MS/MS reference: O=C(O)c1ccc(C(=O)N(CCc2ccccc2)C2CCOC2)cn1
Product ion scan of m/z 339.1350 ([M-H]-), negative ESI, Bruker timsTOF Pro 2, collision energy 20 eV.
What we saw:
s above 30% of base peak | 339.137 [C19H19N2O4-] 295.146 [C18H19N2O2-]
m 5-30% | 216.103 [C13H14NO2-] 191.083 [C10H11N2O2-]
w below 5% | 265.135 [C17H17N2O-] 225.104 [C14H13N2O-] 204.090 [C11H12N2O2-]
